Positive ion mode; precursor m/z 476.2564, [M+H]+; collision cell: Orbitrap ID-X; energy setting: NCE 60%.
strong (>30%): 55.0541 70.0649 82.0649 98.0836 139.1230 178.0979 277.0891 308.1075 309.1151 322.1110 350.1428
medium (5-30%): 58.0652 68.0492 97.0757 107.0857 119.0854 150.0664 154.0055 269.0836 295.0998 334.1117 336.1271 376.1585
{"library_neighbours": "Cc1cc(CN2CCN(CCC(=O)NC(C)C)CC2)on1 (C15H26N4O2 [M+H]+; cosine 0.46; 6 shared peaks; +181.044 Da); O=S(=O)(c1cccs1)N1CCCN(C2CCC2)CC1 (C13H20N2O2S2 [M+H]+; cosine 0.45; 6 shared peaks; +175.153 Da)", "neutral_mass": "475.2496", "formula": "C26H30FN7O", "fragments": "322.1110 C17H13FN5O+; 277.0891 C16H10FN4+; 82.0649 C5H8N+", "groups": "methoxy; tertiary amine; benzene ring; pyridine; piperidine; piperazine; pyrazole", "smiles": "COc1cc2c(-c3cnn4cc(N5CCC(N6CCN(C)CC6)CC5)cnc34)ccnc2cc1F", "name": "ALK2-IN-4"}
